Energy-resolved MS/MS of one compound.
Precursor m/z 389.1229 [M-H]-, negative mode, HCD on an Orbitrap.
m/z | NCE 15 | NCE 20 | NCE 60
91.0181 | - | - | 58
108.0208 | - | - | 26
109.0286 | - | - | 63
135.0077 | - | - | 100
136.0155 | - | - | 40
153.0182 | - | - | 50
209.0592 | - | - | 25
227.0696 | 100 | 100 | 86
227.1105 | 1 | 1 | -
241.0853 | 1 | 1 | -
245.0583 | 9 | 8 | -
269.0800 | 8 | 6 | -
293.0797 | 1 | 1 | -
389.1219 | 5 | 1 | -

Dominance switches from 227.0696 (C14H11O3-) to 135.0077 (C7H3O3-) across the collision energy range.
Question: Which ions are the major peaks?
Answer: 227.0696 C14H11O3-; 209.0592 C14H9O2-; 136.0155 C7H4O3-; 135.0077 C7H3O3-; 109.0286 C6H5O2-; 108.0208 C6H4O2-; 91.0181 C6H3O-
Question: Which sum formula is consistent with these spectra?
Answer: C20H22O8
Question: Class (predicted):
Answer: Stilbenes
Question: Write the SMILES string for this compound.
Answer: O=C(Cc1ccccc1)c1ccc(OC2OC(CO)C(O)C(O)C2O)cc1O
